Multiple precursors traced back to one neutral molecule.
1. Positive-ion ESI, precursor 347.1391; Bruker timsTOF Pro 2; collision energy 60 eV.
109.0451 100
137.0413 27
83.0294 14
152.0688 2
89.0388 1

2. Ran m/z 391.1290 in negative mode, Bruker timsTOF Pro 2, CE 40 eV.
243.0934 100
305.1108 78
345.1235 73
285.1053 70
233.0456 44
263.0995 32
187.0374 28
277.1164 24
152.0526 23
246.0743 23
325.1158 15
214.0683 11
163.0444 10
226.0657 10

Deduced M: 346.1318 from 347.1391 as [M+H]+; 346.1308 from 391.1290 as [M+HCOO]-.
{"formula": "C16H18F4N2O2", "fragments": "from the [M+H]+ precursor, 109.0451 C7H6F+", "smiles": "CC(=O)NC1CCC(C(F)(F)F)N(C(=O)c2cc(C)cc(F)c2)C1"}
